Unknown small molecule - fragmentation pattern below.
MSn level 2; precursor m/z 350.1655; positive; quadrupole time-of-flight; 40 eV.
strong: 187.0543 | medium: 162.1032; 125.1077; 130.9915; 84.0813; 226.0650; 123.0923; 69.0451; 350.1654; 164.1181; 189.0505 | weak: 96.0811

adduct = [M+H]+
formula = C16H23N5O2S
smiles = c1(S(=O)(=O)Nc2nc(CC)cc(C3CC3)n2)cn(CC(C)C)cn1
name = N-(4-cyclopropyl-6-ethylpyrimidin-2-yl)-1-(2-methylpropyl)-1H-imidazole-4-sulfonamide
